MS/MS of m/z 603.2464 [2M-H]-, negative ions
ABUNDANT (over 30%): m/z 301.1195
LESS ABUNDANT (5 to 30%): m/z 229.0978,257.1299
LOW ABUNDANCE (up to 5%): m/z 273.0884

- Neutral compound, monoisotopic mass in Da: 302.1267
- Formula: C16H18N2O4
- Proposed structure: O=C(NC1(C(=O)O)CCC1)c1ccc(N2CCCC2=O)cc1
- Instrument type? Bruker timsTOF Pro 2
- Energy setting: 40 eV
- CCS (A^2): 240.6
